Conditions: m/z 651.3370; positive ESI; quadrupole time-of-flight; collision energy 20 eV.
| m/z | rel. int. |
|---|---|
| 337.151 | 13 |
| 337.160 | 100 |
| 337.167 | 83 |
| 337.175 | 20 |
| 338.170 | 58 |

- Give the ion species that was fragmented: [2M+Na]+
- Deduce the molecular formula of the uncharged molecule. C17H22N4O2
